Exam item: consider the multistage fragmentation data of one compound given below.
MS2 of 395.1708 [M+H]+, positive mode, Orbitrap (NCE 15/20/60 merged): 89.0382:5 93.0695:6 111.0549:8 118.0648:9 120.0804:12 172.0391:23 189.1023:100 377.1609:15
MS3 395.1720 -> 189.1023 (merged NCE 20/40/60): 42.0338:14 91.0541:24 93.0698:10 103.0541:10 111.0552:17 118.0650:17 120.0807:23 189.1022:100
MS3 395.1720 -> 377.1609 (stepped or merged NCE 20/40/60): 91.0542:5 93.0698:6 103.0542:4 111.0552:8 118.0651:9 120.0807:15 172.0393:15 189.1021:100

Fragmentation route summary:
C21H23N4O4+ -(C10H10N2O3)-> C11H13N2O+
C21H23N4O4+ -(H2O)-> C21H21N4O3+
Q: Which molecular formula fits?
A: C21H22N4O4
Q: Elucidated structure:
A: Cn1cc2c(n1)C(O)CC1(CCN(C(=O)c3ccc(-c4cnco4)cc3)CC1)O2
